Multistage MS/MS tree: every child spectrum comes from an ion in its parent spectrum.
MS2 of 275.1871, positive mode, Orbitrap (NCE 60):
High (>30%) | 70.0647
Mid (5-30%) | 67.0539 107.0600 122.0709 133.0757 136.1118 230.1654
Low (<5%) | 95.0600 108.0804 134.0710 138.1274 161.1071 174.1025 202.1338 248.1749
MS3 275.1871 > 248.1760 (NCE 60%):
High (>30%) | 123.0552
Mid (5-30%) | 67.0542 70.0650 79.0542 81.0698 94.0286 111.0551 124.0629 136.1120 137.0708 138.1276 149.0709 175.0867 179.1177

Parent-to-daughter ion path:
C15H23N4O+ -(CHN)-> C14H22N3O+
1. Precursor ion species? [M+H]+
2. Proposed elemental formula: C15H22N4O
3. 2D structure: NC(=O)c1cc(N2CCC(C3CCCN3)CC2)ccn1
